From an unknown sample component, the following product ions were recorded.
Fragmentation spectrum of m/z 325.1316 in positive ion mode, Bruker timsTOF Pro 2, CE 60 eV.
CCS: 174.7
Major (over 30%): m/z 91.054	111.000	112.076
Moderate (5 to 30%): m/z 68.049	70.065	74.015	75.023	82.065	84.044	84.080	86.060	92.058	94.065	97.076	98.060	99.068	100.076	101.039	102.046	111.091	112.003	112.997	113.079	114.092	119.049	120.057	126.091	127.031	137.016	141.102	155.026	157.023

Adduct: [M+H]+
Formula: C16H21ClN2O3
Smiles: CC(Oc1cccc(Cl)c1)C(=O)N1CC2OCCN(C)C2C1
